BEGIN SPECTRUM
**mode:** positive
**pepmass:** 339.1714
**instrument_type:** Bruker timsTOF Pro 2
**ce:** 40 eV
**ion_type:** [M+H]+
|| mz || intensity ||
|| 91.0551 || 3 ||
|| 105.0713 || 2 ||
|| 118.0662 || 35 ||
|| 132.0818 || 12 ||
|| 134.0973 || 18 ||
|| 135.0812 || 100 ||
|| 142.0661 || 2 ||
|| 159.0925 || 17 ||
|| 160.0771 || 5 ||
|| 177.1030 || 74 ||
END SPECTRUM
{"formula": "C20H22N2O3", "rdbe": "11", "smiles": "C1(C)CN(C(=O)Cc2ccc(OC)cc2C)c2ccccc2C(=O)N1"}
